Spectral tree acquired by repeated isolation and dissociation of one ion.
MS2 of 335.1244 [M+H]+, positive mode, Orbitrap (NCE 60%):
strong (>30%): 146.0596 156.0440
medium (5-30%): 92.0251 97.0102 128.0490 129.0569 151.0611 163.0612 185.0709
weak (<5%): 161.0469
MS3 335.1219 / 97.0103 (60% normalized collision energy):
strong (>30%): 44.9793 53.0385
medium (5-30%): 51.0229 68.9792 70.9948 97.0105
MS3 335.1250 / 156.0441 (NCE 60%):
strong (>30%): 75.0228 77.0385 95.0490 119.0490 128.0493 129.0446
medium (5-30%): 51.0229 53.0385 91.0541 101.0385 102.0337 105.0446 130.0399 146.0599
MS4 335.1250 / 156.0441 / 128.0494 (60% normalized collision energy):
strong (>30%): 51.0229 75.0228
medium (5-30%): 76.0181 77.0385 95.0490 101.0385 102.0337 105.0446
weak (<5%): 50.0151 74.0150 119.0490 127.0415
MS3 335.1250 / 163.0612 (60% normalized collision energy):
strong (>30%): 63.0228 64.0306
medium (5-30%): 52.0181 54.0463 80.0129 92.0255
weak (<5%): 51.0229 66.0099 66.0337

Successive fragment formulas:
C17H15N6O2+, minus C7H9N5O gives C10H6NO+, minus CO gives C9H6N+
C17H15N6O2+, minus C10H8N2O gives C7H7N4O+
formula: C17H14N6O2
smiles: COc1ccc2nnc(CNC(=O)c3ccc4ncccc4c3)n2n1
